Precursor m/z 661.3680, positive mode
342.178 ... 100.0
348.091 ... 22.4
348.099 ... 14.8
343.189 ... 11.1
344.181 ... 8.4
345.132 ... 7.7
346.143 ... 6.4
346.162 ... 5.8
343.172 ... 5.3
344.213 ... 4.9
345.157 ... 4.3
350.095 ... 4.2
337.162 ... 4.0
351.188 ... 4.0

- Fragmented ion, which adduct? [2M+Na]+
- What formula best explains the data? C17H25N3O3
- Give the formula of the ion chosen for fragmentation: C34H50N6NaO6+
- Which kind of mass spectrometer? Bruker timsTOF Pro 2
- CE: 20 eV
- Collision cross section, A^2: 260.5
